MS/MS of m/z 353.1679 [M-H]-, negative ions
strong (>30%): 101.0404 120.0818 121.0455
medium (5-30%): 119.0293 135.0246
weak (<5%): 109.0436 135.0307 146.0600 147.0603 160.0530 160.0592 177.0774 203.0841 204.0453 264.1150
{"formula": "C21H23FN2O2", "rdbe": "11", "smiles": "Cc1cccc(C)c1NC(=O)CNC(=O)C1(c2cccc(F)c2)CCC1", "name": "N-(2,6-dimethylphenyl)-2-{[1-(3-fluorophenyl)cyclobutyl]formamido}acetamide", "instrument": "Bruker timsTOF Pro 2", "collision_energy": "60 eV", "ccs": "189.3"}
